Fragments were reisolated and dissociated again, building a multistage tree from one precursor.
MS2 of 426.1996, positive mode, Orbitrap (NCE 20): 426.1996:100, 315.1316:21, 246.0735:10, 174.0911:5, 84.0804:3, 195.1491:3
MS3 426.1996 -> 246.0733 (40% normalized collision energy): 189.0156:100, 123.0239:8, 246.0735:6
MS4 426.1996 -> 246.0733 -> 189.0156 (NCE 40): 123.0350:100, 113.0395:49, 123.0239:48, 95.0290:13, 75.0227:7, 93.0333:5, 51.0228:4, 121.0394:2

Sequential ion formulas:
C21H27F3N3O3+ -(C10H16N2O)-> C11H11F3NO2+ -(C3H7N)-> C8H4F3O2+
ADDUCT	[M+H]+
FORMULA	C21H26F3N3O3
SMILES	O=C(c1ccccc1OC(F)(F)F)N1CCCN(C2CCN(CC3CC3)C2=O)CC1
NAME	1-(CYCLOPROPYLMETHYL)-3-{4-[2-(TRIFLUOROMETHOXY)BENZOYL]-1,4-DIAZEPAN-1-YL}PYRROLIDIN-2-ONE
